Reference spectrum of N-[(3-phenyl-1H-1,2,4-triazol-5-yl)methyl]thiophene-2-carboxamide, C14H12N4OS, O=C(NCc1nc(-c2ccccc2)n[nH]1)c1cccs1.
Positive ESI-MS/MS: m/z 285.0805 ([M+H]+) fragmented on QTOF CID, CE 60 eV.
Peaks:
ProductMz: 77.0391,82.9952,104.0498,110.9903
height: 2,18,10,100
annotation: C6H5+,C4H3S+,-,C5H3OS+
